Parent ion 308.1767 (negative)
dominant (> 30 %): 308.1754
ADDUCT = [M-H]-
FORMULA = C19H23N3O
PRECURSOR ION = C19H22N3O-
INSTRUMENT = Orbitrap ID-X
COLLISION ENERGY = NCE 20
